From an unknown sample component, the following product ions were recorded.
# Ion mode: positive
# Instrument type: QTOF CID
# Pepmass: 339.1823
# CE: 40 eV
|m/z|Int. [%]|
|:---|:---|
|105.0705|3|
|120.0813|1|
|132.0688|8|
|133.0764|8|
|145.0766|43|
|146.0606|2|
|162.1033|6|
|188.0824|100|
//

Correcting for [M+H]+, the parent compound comes out at 339.1823 - 1.0073 = 338.1750 Da.
Formula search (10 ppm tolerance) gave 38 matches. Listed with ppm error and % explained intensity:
C16H23FN4O3 -1.2 ppm, 100%
C19H22N4O2 +2.2 ppm, 100%
C12H19FN10O +6.8 ppm, 100%
C16H26N4O2S -7.8 ppm, 100%
C17H21F3N4 +9.4 ppm, 99%
Same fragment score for C19H22N4O2 and C16H23FN4O3; reported formula C19H22N4O2 (error +2.2 ppm, RDBE 11).
Annotated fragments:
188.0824 C10H10N3O+, loss of C9H13NO
162.1033 C9H12N3+, loss of C10H11NO2
145.0766 C9H9N2+, loss of C10H14N2O2
133.0764 C8H9N2+, loss of C11H14N2O2
132.0688 C8H8N2+, loss of C11H15N2O2
Substructure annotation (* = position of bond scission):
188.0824 *C(=O)NCCc1cn2ccccc2n1
162.1033 *NCCc1cn2ccccc2n1
145.0766 *CCc1cn2ccccc2n1
133.0764 *Cc1cn2ccccc2n1
Result: 3-(2-{imidazo[1,2-a]pyridin-2-yl}ethyl)-1-{[2-(methoxymethyl)phenyl]methyl}urea | C19H22N4O2 | COCc1ccccc1CNC(=O)NCCc1cn2ccccc2n1
